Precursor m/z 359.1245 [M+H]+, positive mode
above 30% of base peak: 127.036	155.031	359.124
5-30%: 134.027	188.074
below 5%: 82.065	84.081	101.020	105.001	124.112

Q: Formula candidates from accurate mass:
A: C16H20F2N2O3S (+2.7 ppm), C16H23FN2O2S2 (-3.6 ppm), C16H17F3N2O4 (+8.9 ppm); 98 CHNOPSFCl formulas within 10 ppm
Q: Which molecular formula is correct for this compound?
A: C16H20F2N2O3S
Q: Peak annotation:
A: 188.074 C8H14NO2S+, 155.031 C8H5F2O+, 127.036 C7H5F2+
Q: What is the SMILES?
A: O=C(NC1CCN(S(=O)(=O)C2CC2)CC1)c1ccc(C(F)F)cc1
Q: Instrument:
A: Bruker timsTOF Pro 2
Q: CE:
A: stepped 20/40/60 eV
Q: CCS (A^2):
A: 181.3
